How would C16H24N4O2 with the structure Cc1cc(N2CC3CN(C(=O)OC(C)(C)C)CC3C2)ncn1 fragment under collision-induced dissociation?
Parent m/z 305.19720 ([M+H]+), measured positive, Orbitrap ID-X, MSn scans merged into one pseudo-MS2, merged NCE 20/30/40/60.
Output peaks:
#m/z|Relative intensity|Annotation
42.03382|0.07|C2H4N+
44.04945|0.13|C2H6N+
51.02287|0.03|C4H3+
53.03856|0.03|C4H5+
78.03370|0.06|C5H4N+
95.06024|0.49|C5H7N2+
111.09153|0.03|C6H11N2+
122.07111|0.06|C6H8N3+
162.10242|0.19|C9H12N3+
205.14469|1.00|C11H17N4+
249.13458|0.33|C12H17N4O2+
305.19747|0.11|C16H25N4O2+
